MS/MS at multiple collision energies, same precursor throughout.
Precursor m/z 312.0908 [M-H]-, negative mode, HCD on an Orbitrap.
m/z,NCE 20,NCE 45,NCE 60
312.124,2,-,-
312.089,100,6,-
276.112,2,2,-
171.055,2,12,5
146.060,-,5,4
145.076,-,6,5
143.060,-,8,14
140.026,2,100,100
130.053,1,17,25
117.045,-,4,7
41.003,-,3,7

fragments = 171.055 C10H7N2O-, 143.060 C9H7N2-, 130.053 C8H6N2-
formula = C17H16ClN3O
smiles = Cc1ccc(NC(=O)CCc2ccc3nc[nH]c3c2)cc1Cl
name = 3-(1H-1,3-BENZODIAZOL-5-YL)-N-(3-CHLORO-4-METHYLPHENYL)PROPANAMIDE
